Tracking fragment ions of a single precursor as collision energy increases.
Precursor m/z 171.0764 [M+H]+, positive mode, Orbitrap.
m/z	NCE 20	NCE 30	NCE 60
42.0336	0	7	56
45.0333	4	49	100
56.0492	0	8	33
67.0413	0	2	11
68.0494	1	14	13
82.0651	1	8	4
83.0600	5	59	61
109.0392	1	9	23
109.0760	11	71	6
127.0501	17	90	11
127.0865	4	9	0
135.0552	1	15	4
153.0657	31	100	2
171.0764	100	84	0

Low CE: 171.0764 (C7H11N2O3+) most intense. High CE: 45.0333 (C2H5O+) most intense.
FRAGMENTS	153.0657 C7H9N2O2+; 135.0552 C7H7N2O+; 127.0501 C5H7N2O2+; 109.0760 C6H9N2+; 109.0392 C5H5N2O+; 83.0600 C4H7N2+; 45.0333 C2H5O+
FORMULA	C7H10N2O3
SMILES	Cc1c(C(=O)O)cnn1CCO
